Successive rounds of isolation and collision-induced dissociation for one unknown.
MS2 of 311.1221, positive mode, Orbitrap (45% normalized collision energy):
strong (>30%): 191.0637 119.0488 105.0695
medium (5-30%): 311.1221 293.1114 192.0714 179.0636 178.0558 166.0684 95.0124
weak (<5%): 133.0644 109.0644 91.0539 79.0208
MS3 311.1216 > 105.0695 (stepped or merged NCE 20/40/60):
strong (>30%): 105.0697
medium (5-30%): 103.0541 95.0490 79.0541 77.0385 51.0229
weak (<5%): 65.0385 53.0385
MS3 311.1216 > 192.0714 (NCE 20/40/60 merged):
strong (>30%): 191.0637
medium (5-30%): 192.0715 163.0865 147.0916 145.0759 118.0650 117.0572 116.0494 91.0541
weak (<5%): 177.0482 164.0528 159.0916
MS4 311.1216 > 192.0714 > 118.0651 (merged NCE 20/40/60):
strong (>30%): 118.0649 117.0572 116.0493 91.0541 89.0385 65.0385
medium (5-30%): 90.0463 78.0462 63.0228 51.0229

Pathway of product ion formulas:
C18H19N2OS+ -(C10H10N2OS)-> C8H9+
C18H19N2OS+ -(C8H7O)-> C10H12N2S+ -(C2H4NS)-> C8H8N+
Fragmented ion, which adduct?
[M+H]+
Formula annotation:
C18H18N2OS
Give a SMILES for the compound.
Cc1ccc(C(=O)CSc2nc(C)c(C)c(C)c2C#N)cc1
